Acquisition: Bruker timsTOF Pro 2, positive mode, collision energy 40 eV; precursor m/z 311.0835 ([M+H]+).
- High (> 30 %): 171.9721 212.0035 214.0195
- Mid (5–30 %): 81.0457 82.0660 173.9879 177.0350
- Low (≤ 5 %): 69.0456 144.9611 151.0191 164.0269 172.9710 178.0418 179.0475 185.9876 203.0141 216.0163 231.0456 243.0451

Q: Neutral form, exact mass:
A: 310.0752
Q: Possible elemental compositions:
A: C14H16Cl2N4 (+3.3 ppm), C7H18ClF2N4O3P (-3.5 ppm), C11H13F3N2O5 (-4.6 ppm); 68 CHNOPSFCl formulas within 10 ppm
Q: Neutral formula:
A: C14H16Cl2N4
Q: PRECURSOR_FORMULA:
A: C14H17Cl2N4+
Q: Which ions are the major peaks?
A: 214.0195 C10H10Cl2N+, 212.0035 C10H8Cl2N+, 177.0350 C10H8ClN+, 173.9879 C7H6Cl2N+, 171.9721 C7H4Cl2N+, 82.0660 C5H8N+, 81.0457 C4H5N2+, 69.0456 C3H5N2+
Q: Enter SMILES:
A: Clc1ccc(N2CCC(NCc3ncc[nH]3)C2)c(Cl)c1
Q: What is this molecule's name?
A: 1-(2,4-dichlorophenyl)-N-[(1H-imidazol-2-yl)methyl]pyrrolidin-3-amine
